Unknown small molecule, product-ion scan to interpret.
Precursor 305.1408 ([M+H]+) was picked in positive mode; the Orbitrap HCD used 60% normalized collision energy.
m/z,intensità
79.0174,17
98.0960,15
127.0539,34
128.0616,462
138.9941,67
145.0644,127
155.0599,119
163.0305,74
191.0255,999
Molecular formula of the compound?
C17H21ClN2O
Suggested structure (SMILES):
Clc1cccc(-c2ccc(CNCC3CCNCC3)o2)c1
